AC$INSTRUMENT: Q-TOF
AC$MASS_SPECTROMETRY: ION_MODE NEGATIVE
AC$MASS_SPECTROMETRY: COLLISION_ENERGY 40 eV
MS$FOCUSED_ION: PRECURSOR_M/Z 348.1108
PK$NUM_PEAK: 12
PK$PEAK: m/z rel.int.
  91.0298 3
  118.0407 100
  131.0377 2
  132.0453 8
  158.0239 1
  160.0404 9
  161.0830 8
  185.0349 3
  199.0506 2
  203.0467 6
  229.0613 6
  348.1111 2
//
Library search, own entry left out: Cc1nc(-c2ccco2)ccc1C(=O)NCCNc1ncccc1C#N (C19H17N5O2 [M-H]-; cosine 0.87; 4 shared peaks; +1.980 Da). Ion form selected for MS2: [M-H]-. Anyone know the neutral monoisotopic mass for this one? 349.1175. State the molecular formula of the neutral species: C18H15N5O3. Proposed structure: N#Cc1cccnc1NCCNC(=O)c1ccc(-c2ccco2)[nH]c1=O. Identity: N-{2-[(3-cyanopyridin-2-yl)amino]ethyl}-6-(furan-2-yl)-2-oxo-1,2-dihydropyridine-3-carboxamide.
